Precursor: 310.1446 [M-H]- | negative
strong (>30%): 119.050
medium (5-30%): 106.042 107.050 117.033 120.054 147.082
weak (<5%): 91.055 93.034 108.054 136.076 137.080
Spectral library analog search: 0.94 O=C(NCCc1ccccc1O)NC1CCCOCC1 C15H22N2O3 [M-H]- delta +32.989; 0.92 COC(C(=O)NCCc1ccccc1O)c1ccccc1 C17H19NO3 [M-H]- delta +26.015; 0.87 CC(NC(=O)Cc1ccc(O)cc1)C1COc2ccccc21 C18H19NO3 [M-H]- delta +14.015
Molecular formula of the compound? C19H21NO3
Structure, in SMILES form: CC1(C(=O)NCCc2ccccc2O)CCOc2ccccc21
Instrument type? Bruker timsTOF Pro 2
Which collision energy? 60 eV
Collision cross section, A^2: 174.3
